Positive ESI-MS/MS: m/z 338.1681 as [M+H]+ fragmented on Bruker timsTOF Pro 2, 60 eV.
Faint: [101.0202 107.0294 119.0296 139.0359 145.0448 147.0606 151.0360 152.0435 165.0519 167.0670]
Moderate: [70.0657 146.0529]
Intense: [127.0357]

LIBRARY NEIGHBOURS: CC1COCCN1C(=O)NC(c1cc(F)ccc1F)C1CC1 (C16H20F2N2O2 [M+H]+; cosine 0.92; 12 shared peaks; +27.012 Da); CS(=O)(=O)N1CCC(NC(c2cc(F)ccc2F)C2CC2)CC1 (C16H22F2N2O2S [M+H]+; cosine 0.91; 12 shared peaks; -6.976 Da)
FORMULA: C17H21F2N3O2
FRAGMENTS: 152.0435 C6H6N3O2+; 127.0357 C7H5F2+; 70.0657 C4H8N+
DIAGNOSTIC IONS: 70.0657 = pyrrolinium (proline/pyrrolidine immonium)
SMILES: CNC(=O)C1CCCN1C(=O)NC(c1cc(F)ccc1F)C1CC1
